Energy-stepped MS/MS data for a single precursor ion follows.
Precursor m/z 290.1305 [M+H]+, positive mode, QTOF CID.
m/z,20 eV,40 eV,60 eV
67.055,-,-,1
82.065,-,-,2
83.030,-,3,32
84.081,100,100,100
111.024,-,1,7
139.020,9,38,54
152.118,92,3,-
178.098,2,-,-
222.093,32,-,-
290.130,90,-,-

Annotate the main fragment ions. 222.093 C12H13FNO2+; 152.118 C8H14N3+; 139.020 C7H4FO2+; 84.081 C5H10N+; 83.030 C5H4F+
What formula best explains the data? C15H16FN3O2
Please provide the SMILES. O=C(c1c(O)cccc1F)N1CCCC(n2cccn2)C1
